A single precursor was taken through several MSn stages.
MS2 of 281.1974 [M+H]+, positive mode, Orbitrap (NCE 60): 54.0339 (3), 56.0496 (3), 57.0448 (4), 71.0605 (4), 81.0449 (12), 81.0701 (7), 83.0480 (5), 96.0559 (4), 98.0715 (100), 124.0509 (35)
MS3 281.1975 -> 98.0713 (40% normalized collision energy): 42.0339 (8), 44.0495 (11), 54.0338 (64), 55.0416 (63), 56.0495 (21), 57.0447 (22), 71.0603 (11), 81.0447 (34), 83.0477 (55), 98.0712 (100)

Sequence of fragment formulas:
C14H25N4O2+ -(C10H17NO2)-> C4H8N3+
Formula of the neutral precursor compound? C14H24N4O2. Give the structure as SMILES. Cn1nccc1NC(=O)NC(C)(CO)C1CCCCC1. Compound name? 1-(2-cyclohexyl-1-hydroxypropan-2-yl)-3-(1-methyl-1H-pyrazol-5-yl)urea.
